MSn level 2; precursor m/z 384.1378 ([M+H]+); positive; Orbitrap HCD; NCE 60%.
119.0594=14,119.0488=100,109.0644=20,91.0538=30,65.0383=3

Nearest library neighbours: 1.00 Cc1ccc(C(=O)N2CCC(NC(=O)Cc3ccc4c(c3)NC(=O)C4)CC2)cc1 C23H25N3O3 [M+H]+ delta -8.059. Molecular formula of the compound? C20H21N3O3S. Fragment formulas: 119.0488 C8H7O+, 91.0538 C7H7+. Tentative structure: Cc1ccc(C(=O)N2CCC(N=C3NS(=O)(=O)c4ccccc43)CC2)cc1.
